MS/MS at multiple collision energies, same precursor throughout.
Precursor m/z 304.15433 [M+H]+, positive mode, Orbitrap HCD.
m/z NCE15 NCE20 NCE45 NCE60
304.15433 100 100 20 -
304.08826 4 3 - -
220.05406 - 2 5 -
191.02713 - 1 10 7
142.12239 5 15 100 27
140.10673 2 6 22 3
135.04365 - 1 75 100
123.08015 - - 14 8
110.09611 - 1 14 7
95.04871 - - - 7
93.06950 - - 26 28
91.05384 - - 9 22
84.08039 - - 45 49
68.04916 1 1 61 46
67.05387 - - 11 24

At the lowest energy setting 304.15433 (C17H22NO4+) is the base peak; at the highest, 135.04365 (C8H7O2+) is.
fragments	142.12239 C8H16NO+; 140.10673 C8H14NO+; 135.04365 C8H7O2+; 123.08015 C8H11O+; 110.09611 C7H12N+; 93.06950 C7H9+; 91.05384 C7H7+; 84.08039 C5H10N+
formula	C17H21NO4
smiles	COC1CC2CCC(C1)N2C(=O)Cc1ccc2c(c1)OCO2
